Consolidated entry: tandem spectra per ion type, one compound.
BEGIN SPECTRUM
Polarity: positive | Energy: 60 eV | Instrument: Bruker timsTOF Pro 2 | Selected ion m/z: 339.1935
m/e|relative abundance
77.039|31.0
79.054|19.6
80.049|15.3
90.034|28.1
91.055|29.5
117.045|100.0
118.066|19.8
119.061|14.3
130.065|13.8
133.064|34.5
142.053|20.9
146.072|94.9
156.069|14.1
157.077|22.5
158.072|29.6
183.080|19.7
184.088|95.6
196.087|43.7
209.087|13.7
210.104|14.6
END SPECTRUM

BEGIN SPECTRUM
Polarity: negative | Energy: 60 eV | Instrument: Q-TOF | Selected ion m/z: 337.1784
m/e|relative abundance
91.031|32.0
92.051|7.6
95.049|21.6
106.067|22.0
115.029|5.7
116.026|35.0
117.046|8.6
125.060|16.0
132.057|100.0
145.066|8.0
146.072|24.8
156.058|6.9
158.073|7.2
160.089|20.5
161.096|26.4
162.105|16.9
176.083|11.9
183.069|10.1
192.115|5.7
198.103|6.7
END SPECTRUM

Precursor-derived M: 338.1862 from 339.1935 as [M+H]+, 338.1857 from 337.1784 as [M-H]-.
Q: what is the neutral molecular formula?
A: C18H22N6O
Q: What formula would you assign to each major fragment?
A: from the [M+H]+ precursor, 196.087 C12H10N3+; 184.088 C11H10N3+; 146.072 C8H8N3+; 117.045 C7H5N2+; 77.039 C6H5+
Q: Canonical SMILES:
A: COCc1n[nH]c(C2CN(c3ccc(C#N)c(C)n3)CC2C2CC2)n1
